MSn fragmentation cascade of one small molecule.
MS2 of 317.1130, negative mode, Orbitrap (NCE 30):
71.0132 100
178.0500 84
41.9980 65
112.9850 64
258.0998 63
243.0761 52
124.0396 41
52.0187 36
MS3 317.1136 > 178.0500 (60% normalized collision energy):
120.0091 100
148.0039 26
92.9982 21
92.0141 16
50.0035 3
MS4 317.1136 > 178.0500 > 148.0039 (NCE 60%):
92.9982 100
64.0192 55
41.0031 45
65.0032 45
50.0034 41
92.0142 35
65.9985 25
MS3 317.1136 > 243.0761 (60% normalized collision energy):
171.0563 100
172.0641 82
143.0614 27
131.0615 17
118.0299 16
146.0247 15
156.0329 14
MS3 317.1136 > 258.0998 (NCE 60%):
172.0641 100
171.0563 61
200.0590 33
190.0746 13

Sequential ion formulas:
C16H17N2O5- -(C7H9NO2)-> C9H8NO3- -(C2H6)-> C7H2NO3-
C16H17N2O5- -(C3H6O2)-> C13H11N2O3-
C16H17N2O5- -(C2H3O2)-> C14H14N2O3-
1. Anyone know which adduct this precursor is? [M-H]-
2. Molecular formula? C16H18N2O5
3. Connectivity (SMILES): COc1cc(C(=O)Nc2onc3c2CCC3)cc(OC)c1OC
